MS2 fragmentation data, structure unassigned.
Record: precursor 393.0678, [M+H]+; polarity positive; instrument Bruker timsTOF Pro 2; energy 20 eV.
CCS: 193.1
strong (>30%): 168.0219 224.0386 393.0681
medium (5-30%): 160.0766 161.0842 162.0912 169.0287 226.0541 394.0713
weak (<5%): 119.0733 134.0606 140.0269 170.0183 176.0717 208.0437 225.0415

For [M+H]+ the neutral molecule weighs 393.0678 - 1.0073 = 392.0605.
Elemental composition C18H17ClN2O4S (+2.0 ppm, RDBE 11), picked from 219 formulas within 10 ppm.
How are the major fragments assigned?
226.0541 C10H12NO3S+, loss of C8H6ClNO
224.0386 C10H10NO3S+, loss of C8H8ClNO
208.0437 C10H10NO2S+, loss of C8H8ClNO2
168.0219 C8H7ClNO+, loss of C10H11NO3S
160.0766 C10H10NO+, loss of C8H8ClNO3S
140.0269 C7H7ClN+, loss of C11H11NO4S
Interpreted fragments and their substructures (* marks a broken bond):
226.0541 *S(=O)(=O)c1ccc2c(c1)CCN2C(C)=O
224.0386 *S(=O)(=O)c1ccc2c(c1)CCN2C(C)=O
168.0219 *N1CCOc2ccc(Cl)cc21
160.0766 *c1ccc2c(c1)CCN2C(C)=O
The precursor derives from 1-{5-[(6-chloro-3,4-dihydro-2H-1,4-benzoxazin-4-yl)sulfonyl]-2,3-dihydro-1H-indol-1-yl}ethan-1-one (C18H17ClN2O4S), SMILES CC(=O)N1CCc2cc(S(=O)(=O)N3CCOc4ccc(Cl)cc43)ccc21.
